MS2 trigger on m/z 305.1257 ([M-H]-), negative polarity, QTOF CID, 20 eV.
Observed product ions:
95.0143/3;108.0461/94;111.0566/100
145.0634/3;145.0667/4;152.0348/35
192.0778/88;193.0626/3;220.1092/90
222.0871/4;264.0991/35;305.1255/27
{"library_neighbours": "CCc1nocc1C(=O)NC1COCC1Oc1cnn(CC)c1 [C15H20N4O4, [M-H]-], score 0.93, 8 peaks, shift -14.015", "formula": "C14H18N4O4", "fragments": "192.0778 C9H10N3O2-; 111.0566 C5H7N2O-; 108.0461 C6H6NO-", "groups": "amide; pyrazole", "smiles": "CCn1cc(OC2COCC2NC(=O)c2conc2C)cn1", "name": "N-[(3S,4S)-4-[(1-ethyl-1H-pyrazol-4-yl)oxy]oxolan-3-yl]-3-methyl-1,2-oxazole-4-carboxamide"}
